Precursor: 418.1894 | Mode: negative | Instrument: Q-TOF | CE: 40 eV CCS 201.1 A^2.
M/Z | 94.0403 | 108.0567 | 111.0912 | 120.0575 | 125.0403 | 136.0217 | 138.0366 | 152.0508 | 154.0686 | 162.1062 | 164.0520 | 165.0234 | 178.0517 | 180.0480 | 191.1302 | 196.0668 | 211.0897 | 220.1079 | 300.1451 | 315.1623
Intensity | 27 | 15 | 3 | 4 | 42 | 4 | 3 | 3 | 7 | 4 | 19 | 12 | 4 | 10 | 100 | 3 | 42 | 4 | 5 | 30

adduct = [M+HCOO]-
candidate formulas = C19H24FN5O2 (-0.6 ppm), C18H29ClFN3O2 (-5.5 ppm), C15H32FNO6S (-6.0 ppm); 52 CHNOPSFCl formulas within 10 ppm
formula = C19H24FN5O2
precursor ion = C20H25FN5O4-
fragments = 211.0897 C10H12FN2O2-, 191.1302 C10H15N4-, 180.0480 C9H7FNO2-, 164.0520 C9H7FNO-, 154.0686 C8H9FNO-, 125.0403 C7H6FO-, 108.0567 C5H6N3-, 94.0403 C4H4N3-
groups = methoxy; urea; benzene ring; piperidine; aryl fluoride
smiles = COc1ccc(CNC(=O)N(C)C2CCCN(c3cccnn3)C2)cc1F
